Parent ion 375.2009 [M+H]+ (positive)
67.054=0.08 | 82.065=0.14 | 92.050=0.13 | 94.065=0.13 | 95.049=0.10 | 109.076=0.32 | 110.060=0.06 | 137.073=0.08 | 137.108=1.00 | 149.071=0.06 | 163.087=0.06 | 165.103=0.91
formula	C17H25F3N4O2
smiles	CCc1n[nH]c(=O)c(CNC(=O)NC2CCC(C(F)(F)F)CC2)c1CC
instrument	Bruker timsTOF Pro 2
collision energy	60 eV
ccs	192.6
